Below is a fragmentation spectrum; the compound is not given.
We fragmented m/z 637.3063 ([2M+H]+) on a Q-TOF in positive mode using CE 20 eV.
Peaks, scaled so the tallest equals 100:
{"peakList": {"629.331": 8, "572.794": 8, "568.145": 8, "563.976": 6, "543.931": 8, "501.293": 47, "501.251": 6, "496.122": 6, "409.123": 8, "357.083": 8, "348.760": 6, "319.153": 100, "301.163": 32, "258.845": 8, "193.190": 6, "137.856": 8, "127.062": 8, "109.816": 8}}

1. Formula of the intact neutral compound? C16H19FN4O2
2. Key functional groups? amide; secondary amine; pyridine; pyrrolidine; pyrimidine
3. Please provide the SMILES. CNCC1CC(F)CN1C(=O)c1cnc2ccc(C)cn2c1=O
4. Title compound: 3-[(2S,4S)-4-fluoro-2-[(methylamino)methyl]pyrrolidine-1-carbonyl]-7-methyl-4H-pyrido[1,2-a]pyrimidin-4-one
